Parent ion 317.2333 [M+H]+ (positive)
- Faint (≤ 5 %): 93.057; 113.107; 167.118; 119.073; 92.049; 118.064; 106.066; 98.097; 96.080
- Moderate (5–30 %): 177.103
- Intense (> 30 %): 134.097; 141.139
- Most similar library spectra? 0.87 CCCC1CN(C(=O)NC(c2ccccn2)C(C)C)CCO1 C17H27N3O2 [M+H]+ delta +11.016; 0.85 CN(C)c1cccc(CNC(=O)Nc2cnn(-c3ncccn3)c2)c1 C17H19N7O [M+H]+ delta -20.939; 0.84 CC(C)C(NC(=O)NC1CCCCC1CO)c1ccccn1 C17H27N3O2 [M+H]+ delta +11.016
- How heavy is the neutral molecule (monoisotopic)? 316.2263
- So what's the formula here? C18H28N4O
- Write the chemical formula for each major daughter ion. 177.103 C10H13N2O+, 167.118 C9H15N2O+, 141.139 C8H17N2+, 134.097 C9H12N+, 119.073 C8H9N+, 113.107 C6H13N2+, 93.057 C6H7N+, 92.049 C6H6N+
- Inferred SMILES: n1ccccc1C(NC(=O)N1CCC2CCC(C1)N2C)C(C)C
- Identity: 9-methyl-N-[2-methyl-1-(pyridin-2-yl)propyl]-3,9-diazabicyclo[4.2.1]nonane-3-carboxamide
- Instrument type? Bruker timsTOF Pro 2
- Energy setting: 40 eV
- CCS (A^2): 176.5
